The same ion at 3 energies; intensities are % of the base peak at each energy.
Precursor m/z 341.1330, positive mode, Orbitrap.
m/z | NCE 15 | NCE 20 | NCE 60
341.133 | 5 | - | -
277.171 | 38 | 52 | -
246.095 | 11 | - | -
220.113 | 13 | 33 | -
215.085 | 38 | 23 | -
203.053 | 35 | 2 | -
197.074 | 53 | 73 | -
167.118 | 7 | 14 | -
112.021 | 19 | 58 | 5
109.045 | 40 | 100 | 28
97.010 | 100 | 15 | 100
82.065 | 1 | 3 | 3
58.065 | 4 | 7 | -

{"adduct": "[M+H]+", "fragments": "215.085 C9H15N2O2S+, 197.074 C9H13N2OS+, 167.118 C9H15N2O+, 112.021 C5H6NS+, 109.045 C7H6F+", "formula": "C16H21FN2O3S", "smiles": "O=C(NC1CC1)C1CCN(S(=O)(=O)Cc2ccc(F)cc2)CC1"}
